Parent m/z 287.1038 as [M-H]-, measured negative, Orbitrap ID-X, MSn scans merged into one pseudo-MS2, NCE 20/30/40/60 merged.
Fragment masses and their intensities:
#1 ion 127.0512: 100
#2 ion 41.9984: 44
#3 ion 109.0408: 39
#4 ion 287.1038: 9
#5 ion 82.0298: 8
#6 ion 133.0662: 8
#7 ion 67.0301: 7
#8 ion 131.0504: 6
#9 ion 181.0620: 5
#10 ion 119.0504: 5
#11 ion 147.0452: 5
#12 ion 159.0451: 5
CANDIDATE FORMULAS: C15H16N2O4 (+0.2 ppm), C7H18ClFN6O3 (-0.8 ppm), C8H13F5N6 (-3.8 ppm), C16H12N6 (-4.4 ppm); 18 CHNOPSFCl formulas within 5 ppm
FORMULA: C15H16N2O4
FRAGMENTS: 127.0512 C5H7N2O2-, 109.0408 C5H5N2O-, 41.9984 CNO-
SMILES: O=C1CCC(NC(=O)C2COc3ccccc3C2)C(=O)N1
